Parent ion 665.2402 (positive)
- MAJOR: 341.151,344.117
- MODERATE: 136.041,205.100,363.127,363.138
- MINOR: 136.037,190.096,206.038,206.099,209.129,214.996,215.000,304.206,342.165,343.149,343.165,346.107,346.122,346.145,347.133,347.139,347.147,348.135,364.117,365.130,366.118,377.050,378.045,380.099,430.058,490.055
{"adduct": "[2M+Na]+", "formula": "C14H19N5O2S", "rdbe": "8", "smiles": "CCC1(O)CCN(C(=O)Nc2c[nH]nc2-c2nccs2)CC1", "name": "4-ethyl-4-hydroxy-N-[3-(1,3-thiazol-2-yl)-1H-pyrazol-4-yl]piperidine-1-carboxamide", "instrument": "Bruker timsTOF Pro 2", "collision_energy": "40 eV", "ccs": "255.7"}
